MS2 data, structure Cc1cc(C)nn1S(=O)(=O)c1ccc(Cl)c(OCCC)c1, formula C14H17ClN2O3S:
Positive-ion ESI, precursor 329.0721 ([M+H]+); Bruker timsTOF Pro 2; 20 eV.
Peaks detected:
| Peak m/z | INTENSITY |
| :--- | :--- |
| 233.004 | 1.000 |
| 190.957 | 0.775 |
| 329.072 | 0.170 |
| 142.989 | 0.070 |
| 126.995 | 0.045 |
| 155.001 | 0.025 |
